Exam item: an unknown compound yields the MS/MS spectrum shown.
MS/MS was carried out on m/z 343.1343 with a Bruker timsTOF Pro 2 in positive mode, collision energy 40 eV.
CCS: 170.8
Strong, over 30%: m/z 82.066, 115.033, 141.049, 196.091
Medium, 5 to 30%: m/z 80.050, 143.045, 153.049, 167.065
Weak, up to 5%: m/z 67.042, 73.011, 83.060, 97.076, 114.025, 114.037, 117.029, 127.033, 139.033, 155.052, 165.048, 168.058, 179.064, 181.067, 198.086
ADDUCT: [M+H]+
PRECURSOR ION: C16H19N6OS+
FRAGMENTS: 196.091 C9H14N3S+, 167.065 C8H11N2S+, 153.049 C7H9N2S+, 141.049 C6H9N2S+, 139.033 C6H7N2S+, 115.033 C4H7N2S+, 82.066 C5H8N+, 80.050 C5H6N+
FORMULA: C16H18N6OS
RDBE: 11
SMILES: Cc1csc(N2CCN(Cc3nc(-c4ccccn4)no3)CC2)n1
